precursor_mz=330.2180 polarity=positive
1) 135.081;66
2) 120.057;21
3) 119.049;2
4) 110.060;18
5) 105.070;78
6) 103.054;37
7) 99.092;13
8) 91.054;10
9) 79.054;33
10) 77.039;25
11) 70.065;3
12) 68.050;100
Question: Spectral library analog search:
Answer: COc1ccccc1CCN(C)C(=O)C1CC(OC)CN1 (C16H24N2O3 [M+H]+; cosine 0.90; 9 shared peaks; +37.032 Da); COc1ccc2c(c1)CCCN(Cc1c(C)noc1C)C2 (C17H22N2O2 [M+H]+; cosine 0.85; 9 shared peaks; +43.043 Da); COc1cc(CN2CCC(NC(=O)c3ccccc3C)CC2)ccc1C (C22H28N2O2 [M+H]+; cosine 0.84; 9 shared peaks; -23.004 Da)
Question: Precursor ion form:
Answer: [M+H]+
Question: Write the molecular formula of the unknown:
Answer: C19H27N3O2
Question: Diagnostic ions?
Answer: 91.054 = benzyl/tropylium; 77.039 = phenyl
Question: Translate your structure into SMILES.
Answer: COc1ccc(CCN2CCN(Cc3c(C)noc3C)CC2)cc1
Question: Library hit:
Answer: 1-[(3,5-dimethyl-1,2-oxazol-4-yl)methyl]-4-[2-(4-methoxyphenyl)ethyl]piperazine
Question: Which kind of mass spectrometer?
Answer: Bruker timsTOF Pro 2
Question: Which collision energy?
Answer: 60 eV
Question: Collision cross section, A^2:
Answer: 185.0
